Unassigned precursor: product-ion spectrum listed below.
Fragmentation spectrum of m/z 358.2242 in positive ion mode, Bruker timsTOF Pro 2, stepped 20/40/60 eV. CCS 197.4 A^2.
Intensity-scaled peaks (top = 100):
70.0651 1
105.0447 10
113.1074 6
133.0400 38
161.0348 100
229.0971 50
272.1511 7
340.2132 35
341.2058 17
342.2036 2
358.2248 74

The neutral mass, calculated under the [M+H]+ assumption, is 358.2242 - 1.0073 = 357.2169 Da.
29 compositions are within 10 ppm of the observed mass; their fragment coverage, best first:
C19H27N5O2 +1.3 ppm, 93%
C11H29ClFN9O +0.5 ppm, 75%
C14H28ClN9 +3.7 ppm, 43%
C16H31ClF3N3 +3.0 ppm, 39%
Top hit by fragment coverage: C19H27N5O2 [+1.3 ppm, RDBE 9]
Product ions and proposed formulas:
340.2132 C19H26N5O+, loss of water (H2O)
272.1511 C14H18N5O+, loss of C5H10O
229.0971 C13H13N2O2+, loss of C6H15N3
161.0348 C8H5N2O2+, loss of C11H23N3
133.0400 C7H5N2O+, loss of C12H23N3O
113.1074 C6H13N2+, loss of C13H15N3O2
105.0447 C6H5N2+, loss of C13H23N3O2
Identified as C(N)C1CN(C)CCN1C(=O)c1ccc2c(c1)[nH]c(=O)n2C1CCCC1 (molecular formula C19H27N5O2).
